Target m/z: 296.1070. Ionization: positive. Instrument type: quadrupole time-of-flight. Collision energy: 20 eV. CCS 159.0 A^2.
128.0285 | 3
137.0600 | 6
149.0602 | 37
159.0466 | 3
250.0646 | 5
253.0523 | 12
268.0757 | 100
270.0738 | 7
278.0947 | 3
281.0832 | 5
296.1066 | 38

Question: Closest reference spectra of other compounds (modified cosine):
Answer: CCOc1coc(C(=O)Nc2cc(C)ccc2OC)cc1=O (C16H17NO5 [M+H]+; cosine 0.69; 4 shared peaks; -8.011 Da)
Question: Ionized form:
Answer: [M+H]+
Question: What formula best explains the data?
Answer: C13H17N3O3S
Question: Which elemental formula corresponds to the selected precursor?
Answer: C13H18N3O3S+
Question: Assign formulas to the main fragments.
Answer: 268.0757 C11H14N3O3S+, 253.0523 C10H11N3O3S+, 149.0602 C9H9O2+
Question: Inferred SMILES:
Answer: CCOc1ccccc1OCCn1cnnc1S(C)=O
